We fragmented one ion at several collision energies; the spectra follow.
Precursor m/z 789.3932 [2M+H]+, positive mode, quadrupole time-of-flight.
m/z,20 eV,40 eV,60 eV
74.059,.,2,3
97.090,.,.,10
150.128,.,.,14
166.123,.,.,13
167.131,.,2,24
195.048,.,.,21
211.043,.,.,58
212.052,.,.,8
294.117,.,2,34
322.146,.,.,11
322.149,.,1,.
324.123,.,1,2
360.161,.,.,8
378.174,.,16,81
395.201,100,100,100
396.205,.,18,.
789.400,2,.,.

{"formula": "C20H30N2O4S", "name": "2-{1-[(2,2-dimethyl-2,3-dihydro-1-benzofuran-5-yl)sulfonyl]piperidin-2-yl}oxan-4-amine", "smiles": "CC1(C)Cc2cc(S(=O)(=O)N3CCCCC3C3CC(N)CCO3)ccc2O1"}
